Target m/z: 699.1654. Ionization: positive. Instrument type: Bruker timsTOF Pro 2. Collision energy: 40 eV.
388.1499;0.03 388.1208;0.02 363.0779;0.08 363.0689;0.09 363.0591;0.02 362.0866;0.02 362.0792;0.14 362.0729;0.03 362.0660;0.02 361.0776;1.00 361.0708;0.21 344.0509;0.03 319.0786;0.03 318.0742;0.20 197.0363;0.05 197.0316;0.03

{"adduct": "[2M+Na]+", "formula": "C14H18N4O2S2", "precursor_ion": "C28H36N8NaO4S4+", "smiles": "CSCCC(NC(N)=O)C(=O)Nc1nc2c(C)cccc2s1"}
